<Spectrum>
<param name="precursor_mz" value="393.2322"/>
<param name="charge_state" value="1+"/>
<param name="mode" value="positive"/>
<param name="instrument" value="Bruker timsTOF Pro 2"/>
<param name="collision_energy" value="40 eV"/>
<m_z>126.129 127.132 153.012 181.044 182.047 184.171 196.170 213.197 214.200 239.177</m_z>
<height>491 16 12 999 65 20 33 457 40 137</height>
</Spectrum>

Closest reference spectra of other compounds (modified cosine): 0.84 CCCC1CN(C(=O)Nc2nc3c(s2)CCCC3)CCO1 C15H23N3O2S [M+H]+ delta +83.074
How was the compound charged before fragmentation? [M+H]+
What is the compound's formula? C20H32N4O2S
Label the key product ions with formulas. 239.177 C13H23N2O2+, 213.197 C12H25N2O+, 196.170 C12H22NO+, 181.044 C8H9N2OS+, 126.129 C8H16N+
Structure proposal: O=C(Nc1nc2c(s1)CCCC2)N1CCC(CCCN2CCOCC2)CC1
